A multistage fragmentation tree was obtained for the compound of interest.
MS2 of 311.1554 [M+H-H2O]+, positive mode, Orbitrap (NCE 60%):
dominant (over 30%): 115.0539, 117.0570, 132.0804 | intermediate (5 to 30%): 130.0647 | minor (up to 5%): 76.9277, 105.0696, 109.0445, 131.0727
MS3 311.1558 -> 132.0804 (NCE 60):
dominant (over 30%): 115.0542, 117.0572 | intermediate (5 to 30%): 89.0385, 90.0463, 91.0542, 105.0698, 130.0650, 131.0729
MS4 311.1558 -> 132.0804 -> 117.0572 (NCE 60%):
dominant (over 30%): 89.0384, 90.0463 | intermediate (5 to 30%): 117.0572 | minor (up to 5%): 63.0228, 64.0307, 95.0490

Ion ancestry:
C19H20FN2O+ -(C10H10FNO)-> C9H10N+ -(CH3)-> C8H7N+
formula	C19H21FN2O2
smiles	CC(Cc1ccccc1F)NC(=O)NC1Cc2ccccc2C1O
